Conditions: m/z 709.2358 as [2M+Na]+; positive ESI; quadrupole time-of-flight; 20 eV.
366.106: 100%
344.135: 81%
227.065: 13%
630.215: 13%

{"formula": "C19H18FNO4", "precursor_ion": "C38H36F2N2NaO8+"}
